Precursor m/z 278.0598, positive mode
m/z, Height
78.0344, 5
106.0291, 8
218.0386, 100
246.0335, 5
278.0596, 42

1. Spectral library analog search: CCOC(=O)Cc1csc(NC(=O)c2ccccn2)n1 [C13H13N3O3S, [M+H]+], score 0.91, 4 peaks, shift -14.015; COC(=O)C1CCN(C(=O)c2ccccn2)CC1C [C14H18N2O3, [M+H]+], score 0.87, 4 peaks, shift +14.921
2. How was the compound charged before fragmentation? [M+H]+
3. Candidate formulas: C12H11N3O3S (+1.5 ppm), C9H12FN3O4S (-2.6 ppm), C11H13ClFNO4 (+2.9 ppm), C9H9F6NO2 (-4.4 ppm), C7H17FNO5PS (-8.6 ppm); 44 CHNOPSFCl formulas within 10 ppm
4. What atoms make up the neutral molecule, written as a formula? C12H11N3O3S
5. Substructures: ester, amide, methoxy, pyridine, thiazole
6. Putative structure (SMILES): COC(=O)Cc1csc(NC(=O)c2ccccn2)n1
7. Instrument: Bruker timsTOF Pro 2
8. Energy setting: 20 eV
9. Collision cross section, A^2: 159.6
